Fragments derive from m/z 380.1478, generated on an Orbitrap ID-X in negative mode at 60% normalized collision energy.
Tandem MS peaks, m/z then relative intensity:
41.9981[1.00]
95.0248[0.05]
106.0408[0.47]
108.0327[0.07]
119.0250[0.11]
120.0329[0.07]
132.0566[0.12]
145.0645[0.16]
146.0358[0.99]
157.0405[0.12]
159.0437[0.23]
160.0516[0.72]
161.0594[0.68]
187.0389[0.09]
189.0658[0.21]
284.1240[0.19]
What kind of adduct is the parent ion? [M-H]-. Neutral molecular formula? C18H19N7O3. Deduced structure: COc1ccc(NC(=O)NCc2cccc(C(N)=O)c2)cc1-n1nnnc1C.
